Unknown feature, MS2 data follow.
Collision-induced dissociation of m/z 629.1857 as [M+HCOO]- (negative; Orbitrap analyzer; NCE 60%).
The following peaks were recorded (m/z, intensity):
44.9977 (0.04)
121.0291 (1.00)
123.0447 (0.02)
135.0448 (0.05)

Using [M+HCOO]-, the arithmetic 629.1857 - 44.9982 gives 584.1875 Da for M.
Candidates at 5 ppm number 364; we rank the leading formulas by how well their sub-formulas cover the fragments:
C38H24F4N2 -0.1 ppm, 100%
C36H21FN8 +0.3 ppm, 100%
C24H37ClO14 +0.5 ppm, 100%
C28H22F6N8 +0.6 ppm, 100%
C30H32O12 -3.2 ppm, 100%
Fragment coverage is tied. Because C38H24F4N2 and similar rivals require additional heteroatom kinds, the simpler C30H32O12 is chosen (-3.2 ppm; RDBE 15).
Identify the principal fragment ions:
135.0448 C8H7O2-, loss of C23H26O12
121.0291 C7H5O2-, loss of C24H28O12
44.9977 CHO2-, loss of C30H32O12
The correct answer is Benzoylpaeoniflorin, C30H32O12, SMILES CC12CC3(O)OC(O1)C1(COC(=O)c4ccccc4)C3CC21OC1OC(COC(=O)c2ccccc2)C(O)C(O)C1O.
